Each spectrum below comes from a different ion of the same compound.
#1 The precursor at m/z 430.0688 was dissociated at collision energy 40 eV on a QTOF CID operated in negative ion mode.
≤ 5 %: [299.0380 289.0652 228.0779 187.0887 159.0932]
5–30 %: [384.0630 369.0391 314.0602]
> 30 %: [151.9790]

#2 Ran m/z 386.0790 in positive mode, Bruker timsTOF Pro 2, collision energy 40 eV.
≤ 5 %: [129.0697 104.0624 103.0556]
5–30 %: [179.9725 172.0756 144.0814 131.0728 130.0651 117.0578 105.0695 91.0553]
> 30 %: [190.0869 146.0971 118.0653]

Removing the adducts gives 385.0706 from 430.0688 as [M+HCOO]-; 385.0717 from 386.0790 as [M+H]+.
Q: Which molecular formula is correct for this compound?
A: C16H14F3N3O3S
Q: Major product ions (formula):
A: from the [M+HCOO]- precursor, 384.0630 C16H13F3N3O3S-; 314.0602 C15H12N3O3S-; 151.9790 C4HF3NS-
Q: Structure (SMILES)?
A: CC(NC(=O)c1csc(C(F)(F)F)n1)c1cccc(N2CCOC2=O)c1
